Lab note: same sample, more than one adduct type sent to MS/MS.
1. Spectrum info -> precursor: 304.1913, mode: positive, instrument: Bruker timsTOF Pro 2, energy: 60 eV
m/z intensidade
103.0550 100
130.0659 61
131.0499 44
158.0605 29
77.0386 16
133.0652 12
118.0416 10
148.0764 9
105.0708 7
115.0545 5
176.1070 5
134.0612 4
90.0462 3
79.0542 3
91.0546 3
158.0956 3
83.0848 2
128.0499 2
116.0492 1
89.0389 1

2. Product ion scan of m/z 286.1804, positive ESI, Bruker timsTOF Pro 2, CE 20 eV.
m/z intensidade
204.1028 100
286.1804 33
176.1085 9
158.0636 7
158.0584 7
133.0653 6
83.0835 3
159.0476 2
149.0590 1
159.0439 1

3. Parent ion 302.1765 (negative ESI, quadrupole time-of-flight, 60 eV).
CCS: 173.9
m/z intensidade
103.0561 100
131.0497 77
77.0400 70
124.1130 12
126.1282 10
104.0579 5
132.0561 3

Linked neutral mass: 303.1840 from 304.1913 as [M+H]+, 303.1837 from 286.1804 as [M+H-H2O]+, 303.1838 from 302.1765 as [M-H]-
1. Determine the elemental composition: C18H25NO3
2. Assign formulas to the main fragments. from the [M-H]- precursor, 131.0497 C9H7O-, 126.1282 C8H16N-, 124.1130 C8H14N-, 103.0561 C8H7-, 77.0400 C6H5-
3. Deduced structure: CCN(C(=O)CCc1ccccc1C(=O)O)C1CCCCC1
4. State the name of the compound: 2-{2-[cyclohexyl(ethyl)carbamoyl]ethyl}benzoic acid
